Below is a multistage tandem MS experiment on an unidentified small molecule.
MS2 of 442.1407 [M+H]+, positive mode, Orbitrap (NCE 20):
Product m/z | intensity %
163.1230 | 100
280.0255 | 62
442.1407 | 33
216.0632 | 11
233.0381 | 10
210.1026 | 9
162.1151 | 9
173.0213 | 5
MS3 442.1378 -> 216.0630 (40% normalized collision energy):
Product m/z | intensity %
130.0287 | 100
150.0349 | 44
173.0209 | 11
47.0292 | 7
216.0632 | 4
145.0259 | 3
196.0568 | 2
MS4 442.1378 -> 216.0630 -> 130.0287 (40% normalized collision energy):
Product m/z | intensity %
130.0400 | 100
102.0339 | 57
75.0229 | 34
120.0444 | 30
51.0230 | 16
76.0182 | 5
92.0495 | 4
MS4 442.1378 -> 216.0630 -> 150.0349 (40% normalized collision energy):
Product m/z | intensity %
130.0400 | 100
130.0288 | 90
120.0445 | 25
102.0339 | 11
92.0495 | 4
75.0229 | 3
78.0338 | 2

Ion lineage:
C20H23F3N3O3S+ -(C10H14N2O2S)-> C10H9F3NO+ -(C2H5F3)-> C8H4NO+
C20H23F3N3O3S+ -(C10H14N2O2S)-> C10H9F3NO+ -(C2H4F2)-> C8H5FNO+
- What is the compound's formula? C20H22F3N3O3S
- Structure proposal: c1ccc(C(F)(F)F)c(C(=O)NCCS(=O)(=O)N2CCN(c3ccccc3)CC2)c1
